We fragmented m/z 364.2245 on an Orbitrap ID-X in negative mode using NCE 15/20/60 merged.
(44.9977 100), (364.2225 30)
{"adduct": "[M+HCOO]-", "candidate_formulas": "C18H29N3O2 (+1.0 ppm), C15H30FN3O3 (-2.6 ppm), C17H34ClNO2 (-4.7 ppm); 6 CHNOPSFCl formulas within 5 ppm", "formula": "C18H29N3O2", "class": "N-acylpiperidines", "groups": "amide; urea; piperidine", "smiles": "CC(=O)N1CCC(NC(=O)NC23CC4CC(CC(C4)C2)C3)CC1"}
